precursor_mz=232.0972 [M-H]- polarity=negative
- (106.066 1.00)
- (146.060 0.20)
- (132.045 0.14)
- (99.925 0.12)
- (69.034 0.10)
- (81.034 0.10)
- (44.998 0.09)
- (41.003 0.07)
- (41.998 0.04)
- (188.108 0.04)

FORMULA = C13H15NO3
DIAGNOSTIC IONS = 41.998 = cyanate
SMILES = Cc1ccccc1N1CC(C(=O)O)CCC1=O
INSTRUMENT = Orbitrap ID-X
COLLISION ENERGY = NCE 60
